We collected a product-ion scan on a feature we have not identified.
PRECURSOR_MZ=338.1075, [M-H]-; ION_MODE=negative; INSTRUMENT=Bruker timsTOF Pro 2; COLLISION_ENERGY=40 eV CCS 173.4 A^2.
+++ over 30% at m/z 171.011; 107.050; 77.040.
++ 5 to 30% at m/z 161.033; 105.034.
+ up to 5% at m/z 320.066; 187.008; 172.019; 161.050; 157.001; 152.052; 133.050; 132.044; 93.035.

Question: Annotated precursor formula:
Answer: C16H20NO5S-
Question: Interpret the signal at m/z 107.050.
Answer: C7H7O-
Question: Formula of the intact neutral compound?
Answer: C16H21NO5S
Question: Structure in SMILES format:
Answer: COc1ccccc1S(=O)(=O)N1C(C(=O)O)CC2CCCCC21
